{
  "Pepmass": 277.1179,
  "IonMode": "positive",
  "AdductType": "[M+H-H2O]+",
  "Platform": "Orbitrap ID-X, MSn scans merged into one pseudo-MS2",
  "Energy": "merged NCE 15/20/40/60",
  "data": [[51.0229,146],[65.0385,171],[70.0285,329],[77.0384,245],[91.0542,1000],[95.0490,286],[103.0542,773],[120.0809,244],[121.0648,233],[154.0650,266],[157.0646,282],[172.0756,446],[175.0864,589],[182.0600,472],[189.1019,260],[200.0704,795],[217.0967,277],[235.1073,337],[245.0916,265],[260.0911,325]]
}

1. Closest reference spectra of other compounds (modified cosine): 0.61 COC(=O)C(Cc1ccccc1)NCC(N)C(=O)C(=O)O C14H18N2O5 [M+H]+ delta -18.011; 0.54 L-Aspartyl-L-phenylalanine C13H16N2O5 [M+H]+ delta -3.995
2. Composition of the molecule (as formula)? C14H18N2O5
3. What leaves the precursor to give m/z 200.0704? C2H7NO2
4. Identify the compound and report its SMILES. COC(=O)C(Cc1ccccc1)NC(=O)C(N)CC(=O)O
5. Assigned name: aspartame
